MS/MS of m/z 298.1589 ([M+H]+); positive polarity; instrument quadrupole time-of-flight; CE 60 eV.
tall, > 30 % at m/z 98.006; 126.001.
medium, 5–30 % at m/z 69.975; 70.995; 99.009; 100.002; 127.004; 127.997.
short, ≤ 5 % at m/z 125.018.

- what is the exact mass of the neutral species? 297.1511
- PRECURSOR_FORMULA: C14H24N3O2S+
- MS2 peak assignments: 126.001 C5H4NOS+, 98.006 C4H4NS+
- What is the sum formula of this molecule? C14H23N3O2S
- SMILES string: Cc1cc(C(=O)NC(C)(C)C(=O)NCC(C)(C)C)ns1
